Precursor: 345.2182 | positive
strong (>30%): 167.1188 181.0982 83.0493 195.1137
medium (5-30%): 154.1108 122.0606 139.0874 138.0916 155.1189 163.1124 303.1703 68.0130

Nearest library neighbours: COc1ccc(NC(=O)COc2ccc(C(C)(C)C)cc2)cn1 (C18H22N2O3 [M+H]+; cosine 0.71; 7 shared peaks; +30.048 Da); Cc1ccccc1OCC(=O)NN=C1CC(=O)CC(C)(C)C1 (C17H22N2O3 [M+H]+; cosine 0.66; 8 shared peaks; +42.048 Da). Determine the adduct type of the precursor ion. [M+H]+. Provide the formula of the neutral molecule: C20H28N2O3. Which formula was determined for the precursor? C20H29N2O3+. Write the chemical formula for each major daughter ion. 195.1137 C10H15N2O2+; 181.0982 C9H13N2O2+; 167.1188 C9H15N2O+; 154.1108 C8H14N2O+; 83.0493 C5H7O+. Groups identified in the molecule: amide; ketone; benzene ring. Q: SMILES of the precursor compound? c1cc(C)cc(OCC(=O)NN=C2CC(=O)CC(C)(C)C2)c1C(C)C. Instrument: Orbitrap ID-X. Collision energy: 45% (normalized).
